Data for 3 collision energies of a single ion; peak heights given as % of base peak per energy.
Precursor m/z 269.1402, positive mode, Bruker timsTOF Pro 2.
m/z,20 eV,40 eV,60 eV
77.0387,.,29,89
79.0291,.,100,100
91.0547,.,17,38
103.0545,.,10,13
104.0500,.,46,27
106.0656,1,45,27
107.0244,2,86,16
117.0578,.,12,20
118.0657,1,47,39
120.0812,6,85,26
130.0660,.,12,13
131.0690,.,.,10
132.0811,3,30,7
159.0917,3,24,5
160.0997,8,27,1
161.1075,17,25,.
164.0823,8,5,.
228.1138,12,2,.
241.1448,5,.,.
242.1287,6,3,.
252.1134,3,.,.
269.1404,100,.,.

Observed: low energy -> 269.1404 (C15H17N4O+) base peak; high energy -> 79.0291 (C4H3N2+) base peak.
ADDUCT	[M+H]+
FRAGMENTS	228.1138 C13H14N3O+; 161.1075 C10H13N2+; 160.0997 C10H12N2+; 159.0917 C10H11N2+; 132.0811 C9H10N+; 130.0660 C9H8N+; 120.0812 C8H10N+; 118.0657 C8H8N+
FORMULA	C15H16N4O
SMILES	C1CN(c2ccccc2)CCN1c1oc(C)nc1C#N
NAME	2-methyl-5-(4-phenylpiperazin-1-yl)-1,3-oxazole-4-carbonitrile
